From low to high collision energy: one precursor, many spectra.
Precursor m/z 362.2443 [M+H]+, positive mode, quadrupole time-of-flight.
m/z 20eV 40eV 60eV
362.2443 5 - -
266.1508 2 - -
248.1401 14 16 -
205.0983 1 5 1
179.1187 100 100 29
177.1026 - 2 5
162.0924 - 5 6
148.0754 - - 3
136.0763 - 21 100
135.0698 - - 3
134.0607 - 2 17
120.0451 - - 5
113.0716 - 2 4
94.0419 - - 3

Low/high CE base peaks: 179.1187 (C10H15N2O+) / 136.0763 (C8H10NO+).
1. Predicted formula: C20H31N3O3
2. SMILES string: CC1CCCCC1OCCNC(=O)N1CCN(c2cccc(O)c2)CC1
